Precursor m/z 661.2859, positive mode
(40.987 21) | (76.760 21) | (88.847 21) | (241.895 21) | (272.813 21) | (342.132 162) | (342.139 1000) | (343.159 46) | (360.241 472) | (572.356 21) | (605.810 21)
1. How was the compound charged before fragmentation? [2M+Na]+
2. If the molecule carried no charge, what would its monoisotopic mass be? 319.1467
3. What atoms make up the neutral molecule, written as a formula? C15H21N5OS
4. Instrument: Bruker timsTOF Pro 2
5. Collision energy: 20 eV
